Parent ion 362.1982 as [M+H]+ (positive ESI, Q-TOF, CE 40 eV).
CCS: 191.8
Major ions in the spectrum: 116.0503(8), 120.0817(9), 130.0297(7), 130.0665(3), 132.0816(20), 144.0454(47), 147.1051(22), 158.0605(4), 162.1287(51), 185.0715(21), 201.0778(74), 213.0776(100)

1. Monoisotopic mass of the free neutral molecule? 361.1903
2. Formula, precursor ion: C21H24N5O+
3. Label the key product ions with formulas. 213.0776 C11H9N4O+; 201.0778 C10H9N4O+; 162.1287 C11H16N+
4. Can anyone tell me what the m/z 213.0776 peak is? C11H9N4O+
5. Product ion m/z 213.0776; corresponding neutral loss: C10H15N
6. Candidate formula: C21H23N5O
7. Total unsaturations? 13
8. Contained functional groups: aniline nitrogen, benzene ring, pyrimidine
9. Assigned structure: CCC(C)c1ccccc1NCc1nnc2n(C)c(=O)c3ccccc3n12
